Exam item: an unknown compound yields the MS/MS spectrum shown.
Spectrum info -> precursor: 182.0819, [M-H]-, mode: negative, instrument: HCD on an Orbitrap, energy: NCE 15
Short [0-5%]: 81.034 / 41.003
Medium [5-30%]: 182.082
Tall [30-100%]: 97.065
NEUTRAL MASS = 183.0895
PRECURSOR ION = C9H12NO3-
FRAGMENTS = 81.034 C5H5O-; 41.003 C2HO-
FORMULA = C9H13NO3
RDBE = 4
GROUPS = carboxylic acid
SMILES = c1(C)onc(C)c1C(CC)C(=O)O
